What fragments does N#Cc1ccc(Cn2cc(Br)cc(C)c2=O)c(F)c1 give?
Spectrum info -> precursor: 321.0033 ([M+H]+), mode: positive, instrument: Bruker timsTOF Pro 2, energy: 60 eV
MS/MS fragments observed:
msms = [(83.030, 0.04), (107.030, 0.86, "C7H4F+"), (108.025, 0.11), (114.034, 0.03), (134.041, 1.00, "C8H5FN+")]
